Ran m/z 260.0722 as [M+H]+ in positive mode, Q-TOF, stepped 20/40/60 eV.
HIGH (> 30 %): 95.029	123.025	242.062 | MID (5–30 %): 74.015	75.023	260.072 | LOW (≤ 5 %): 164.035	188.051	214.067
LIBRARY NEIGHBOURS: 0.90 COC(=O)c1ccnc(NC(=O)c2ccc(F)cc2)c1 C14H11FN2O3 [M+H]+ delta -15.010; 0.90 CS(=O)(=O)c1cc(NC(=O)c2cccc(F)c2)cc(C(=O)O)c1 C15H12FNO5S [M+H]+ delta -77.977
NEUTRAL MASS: 259.0645
FORMULA: C14H10FNO3
PRECURSOR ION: C14H11FNO3+
FRAGMENTS: 242.062 C14H9FNO2+; 123.025 C7H4FO+; 95.029 C6H4F+
SMILES: O=C(O)c1cccc(NC(=O)c2ccc(F)cc2)c1
NAME: 3-(4-fluorobenzamido)benzoic acid
